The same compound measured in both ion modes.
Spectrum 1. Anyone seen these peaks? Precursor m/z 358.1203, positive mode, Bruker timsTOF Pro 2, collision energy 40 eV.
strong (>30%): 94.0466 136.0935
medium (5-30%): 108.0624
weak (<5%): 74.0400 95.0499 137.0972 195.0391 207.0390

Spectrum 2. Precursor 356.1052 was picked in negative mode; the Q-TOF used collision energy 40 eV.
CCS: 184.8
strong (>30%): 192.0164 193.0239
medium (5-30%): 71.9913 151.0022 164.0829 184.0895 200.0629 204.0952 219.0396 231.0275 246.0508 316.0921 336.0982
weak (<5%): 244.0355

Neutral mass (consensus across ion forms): 357.1130 from 358.1203 as [M+H]+, 357.1125 from 356.1052 as [M-H]-
FORMULA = C16H18F3N3OS
FRAGMENTS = from the [M+H]+ precursor, 207.0390 C10H8FN2S+; 136.0935 C6H12F2N+; 108.0624 C4H8F2N+; 94.0466 C3H6F2N+; 74.0400 C3H5FN+
SMILES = CCCN(CC(=O)Nc1nc(-c2ccc(F)cc2)cs1)CC(F)F
NAME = 2-[(2,2-difluoroethyl)(propyl)amino]-N-[4-(4-fluorophenyl)-1,3-thiazol-2-yl]acetamide
